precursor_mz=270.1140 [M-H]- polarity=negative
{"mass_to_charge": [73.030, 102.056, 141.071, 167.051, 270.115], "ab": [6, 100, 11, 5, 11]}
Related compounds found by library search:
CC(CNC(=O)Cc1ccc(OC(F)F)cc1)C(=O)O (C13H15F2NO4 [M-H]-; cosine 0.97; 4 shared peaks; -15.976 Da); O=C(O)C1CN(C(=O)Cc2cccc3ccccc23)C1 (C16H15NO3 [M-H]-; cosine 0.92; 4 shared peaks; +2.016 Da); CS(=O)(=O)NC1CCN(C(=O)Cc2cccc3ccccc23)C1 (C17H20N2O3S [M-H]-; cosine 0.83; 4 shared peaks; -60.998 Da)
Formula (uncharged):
C16H17NO3
Peak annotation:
167.051 C12H7O-, 141.071 C11H9-, 102.056 C4H8NO2-, 73.030 C3H5O2-
Any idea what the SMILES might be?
CC(CNC(=O)Cc1cccc2ccccc12)C(=O)O
MS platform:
Bruker timsTOF Pro 2
CE:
20/40/60 eV combined
CCS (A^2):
169.0
